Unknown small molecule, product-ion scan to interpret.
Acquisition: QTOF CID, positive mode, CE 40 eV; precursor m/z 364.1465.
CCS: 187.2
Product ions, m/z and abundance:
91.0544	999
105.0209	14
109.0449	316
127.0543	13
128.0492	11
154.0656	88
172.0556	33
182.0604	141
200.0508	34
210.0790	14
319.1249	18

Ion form [M+H]+; neutral M computed as 364.1465 - 1.0073 = 363.1392.
Got 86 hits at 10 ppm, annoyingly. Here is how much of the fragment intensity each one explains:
C18H19F2N3O3 -0.6 ppm, 100%
C21H18FN3O2 +2.5 ppm, 100%
C21H21N3OS -3.6 ppm, 100%
Tie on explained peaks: C21H18FN3O2 vs C18H19F2N3O3. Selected C21H18FN3O2 at +2.5 ppm, RDBE 14.
The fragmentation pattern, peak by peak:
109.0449 C7H6F+, loss of C14H13N3O2; fluorobenzyl
91.0544 C7H7+, loss of C14H12FN3O2; benzyl/tropylium
This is N5-benzyl-N5-[(2-fluorophenyl)methyl]pyridine-2,5-dicarboxamide (C21H18FN3O2): NC(=O)c1ccc(C(=O)N(Cc2ccccc2)Cc2ccccc2F)cn1
